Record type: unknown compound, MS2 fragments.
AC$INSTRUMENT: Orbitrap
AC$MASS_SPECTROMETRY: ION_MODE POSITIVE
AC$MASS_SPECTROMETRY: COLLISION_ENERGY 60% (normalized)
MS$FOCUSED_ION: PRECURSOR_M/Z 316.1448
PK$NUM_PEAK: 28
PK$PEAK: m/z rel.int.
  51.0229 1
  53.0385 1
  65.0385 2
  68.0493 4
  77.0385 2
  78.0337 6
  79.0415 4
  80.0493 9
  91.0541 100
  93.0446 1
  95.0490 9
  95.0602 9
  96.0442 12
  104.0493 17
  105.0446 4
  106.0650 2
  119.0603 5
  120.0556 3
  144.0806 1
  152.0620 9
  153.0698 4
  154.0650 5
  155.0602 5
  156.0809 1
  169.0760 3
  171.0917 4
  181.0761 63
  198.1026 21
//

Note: [M+H]+ assumed; M = 316.1448 - 1.0073 = 315.1375 Da.
Entry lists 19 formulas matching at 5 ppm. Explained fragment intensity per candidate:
C20H17N3O +1.1 ppm, 100%
C10H15F2N9O +2.4 ppm, 98%
C17H18FN3O2 -2.5 ppm, 100%
C12H21N5O3S +3.2 ppm, 62%
C10H18FN9S -4.7 ppm, 92%
Tie-break: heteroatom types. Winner C20H17N3O (+1.1 ppm, RDBE 14); runner-up C17H18FN3O2 needs more element kinds.
Explaining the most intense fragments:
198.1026 C12H12N3+, loss of C8H6O
181.0761 C12H9N2+, loss of C8H9NO
119.0603 C7H7N2+, loss of C13H11NO
105.0446 C6H5N2+, loss of C14H13NO
104.0493 C7H6N+, loss of C13H12N2O
91.0541 C7H7+, loss of C13H11N3O; benzyl/tropylium
80.0493 C5H6N+, loss of C15H12N2O
79.0415 C5H5N+, loss of C15H13N2O
78.0337 C5H4N+, loss of C15H14N2O
These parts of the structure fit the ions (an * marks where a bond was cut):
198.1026 *NN=C(c1ccccc1)c1cccnc1
181.0761 *N=C(c1ccccc1)c1cccnc1
119.0603 *NN=C(*)c1ccccc1
105.0446 *N=C(*)c1cccnc1
With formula C20H17N3O, the structure that explains the spectrum is O=C(Cc1ccccc1)NN=C(c1ccccc1)c1cccnc1.
